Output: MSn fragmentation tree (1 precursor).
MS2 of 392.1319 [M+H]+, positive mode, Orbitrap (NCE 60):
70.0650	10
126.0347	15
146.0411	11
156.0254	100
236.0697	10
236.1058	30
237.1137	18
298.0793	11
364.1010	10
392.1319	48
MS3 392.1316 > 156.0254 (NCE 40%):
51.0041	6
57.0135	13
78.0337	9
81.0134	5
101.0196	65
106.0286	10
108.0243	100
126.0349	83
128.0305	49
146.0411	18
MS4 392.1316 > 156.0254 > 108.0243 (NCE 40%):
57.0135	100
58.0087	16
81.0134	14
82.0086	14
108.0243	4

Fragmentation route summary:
C21H16F2N5O+ -(C14H12N4)-> C7H4F2NO+ -(CHFO)-> C6H3FN+
formula: C21H15F2N5O
smiles: n1cc(-c2cnc3[nH]cc(C(=O)c4c(F)ccc(N)c4F)c3c2)cnc1C1CC1
